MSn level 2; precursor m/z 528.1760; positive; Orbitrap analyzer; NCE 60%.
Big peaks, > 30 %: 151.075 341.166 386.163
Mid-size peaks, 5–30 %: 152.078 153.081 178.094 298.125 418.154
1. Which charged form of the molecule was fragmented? [M]+
2. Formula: C29H26N3O7+
3. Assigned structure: CN(C)c1ccc2c(-c3ccc(C(=O)ON4C(=O)CCC4=O)cc3C(=O)O)c3ccc(=[N+](C)C)cc-3oc2c1
